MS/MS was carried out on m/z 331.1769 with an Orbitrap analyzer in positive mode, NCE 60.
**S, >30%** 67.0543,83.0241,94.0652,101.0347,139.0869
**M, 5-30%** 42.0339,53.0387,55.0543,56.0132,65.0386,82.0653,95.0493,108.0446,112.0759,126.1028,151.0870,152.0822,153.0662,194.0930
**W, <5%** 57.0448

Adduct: [M+H]+
Candidate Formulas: C17H22N4O3 (+1.3 ppm), C14H26ClF3N2O (+3.2 ppm), C14H29ClF2N2S (-3.6 ppm); 19 CHNOPSFCl formulas within 5 ppm
Formula: C17H22N4O3
Fragments: 139.0869 C7H11N2O+, 126.1028 C6H12N3+, 108.0446 C6H6NO+, 94.0652 C6H8N+, 83.0241 C3H3N2O+, 67.0543 C5H7+, 53.0387 C4H5+, 42.0339 C2H4N+
Groups: urea; benzene ring; piperidine
Smiles: o1c(C)nnc1C1CCCN(C(=O)Nc2ccc(OCC)cc2)C1
